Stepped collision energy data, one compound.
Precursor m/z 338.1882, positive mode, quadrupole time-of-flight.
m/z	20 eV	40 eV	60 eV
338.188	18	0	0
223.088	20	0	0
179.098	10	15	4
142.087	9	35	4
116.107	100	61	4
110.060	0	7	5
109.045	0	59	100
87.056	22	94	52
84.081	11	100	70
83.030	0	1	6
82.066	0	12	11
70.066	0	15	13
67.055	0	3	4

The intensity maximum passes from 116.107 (C6H14NO+) at low energy to 109.045 (C7H6F+) at high energy.
Question: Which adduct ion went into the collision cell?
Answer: [M+H]+
Question: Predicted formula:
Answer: C17H24FN3O3
Question: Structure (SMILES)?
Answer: COC1CCCN(C(=O)NCCNC(=O)Cc2ccc(F)cc2)C1
